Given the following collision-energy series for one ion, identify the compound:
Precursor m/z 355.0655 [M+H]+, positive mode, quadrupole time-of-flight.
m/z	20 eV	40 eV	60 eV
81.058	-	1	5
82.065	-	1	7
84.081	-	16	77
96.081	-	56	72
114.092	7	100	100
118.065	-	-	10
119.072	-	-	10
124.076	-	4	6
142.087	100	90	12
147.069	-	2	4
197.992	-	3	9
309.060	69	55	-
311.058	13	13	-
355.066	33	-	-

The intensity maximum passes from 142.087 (C7H12NO2+) at low energy to 114.092 (C6H12NO+) at high energy.
Question: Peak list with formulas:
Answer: 309.060 C14H18BrN2O+; 142.087 C7H12NO2+; 118.065 C8H8N+; 114.092 C6H12NO+; 96.081 C6H10N+; 84.081 C5H10N+
Question: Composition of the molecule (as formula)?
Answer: C15H19BrN2O3
Question: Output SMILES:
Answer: Cc1ccc(NC(=O)CN2CCCC2(C)C(=O)O)c(Br)c1
